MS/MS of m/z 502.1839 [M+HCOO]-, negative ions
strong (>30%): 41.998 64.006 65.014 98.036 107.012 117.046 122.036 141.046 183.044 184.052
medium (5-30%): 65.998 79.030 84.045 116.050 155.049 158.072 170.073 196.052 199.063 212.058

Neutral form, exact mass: 457.1862
Predicted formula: C24H23N7O3
Putative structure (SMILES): O=C(Cn1cnc2c(nnn2-c2ccccc2)c1=O)NCc1ccccc1CN1CCCC1=O
Instrument: Orbitrap ID-X
Which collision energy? NCE 60%
